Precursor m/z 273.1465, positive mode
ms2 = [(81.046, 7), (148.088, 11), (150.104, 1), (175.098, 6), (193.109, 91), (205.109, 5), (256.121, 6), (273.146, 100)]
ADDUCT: [M+H]+
NEUTRAL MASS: 272.1386
FORMULA: C13H16N6O
FRAGMENTS: 256.121 C13H14N5O+; 193.109 C9H13N4O+; 175.098 C9H11N4+; 148.088 C8H10N3+; 81.046 C4H5N2+
RDBE: 9
SMILES: c1(CNC(=O)c2ccnc(N3CCCC3)n2)ncc[nH]1
INSTRUMENT: Bruker timsTOF Pro 2
COLLISION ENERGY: 20 eV
CCS: 170.4
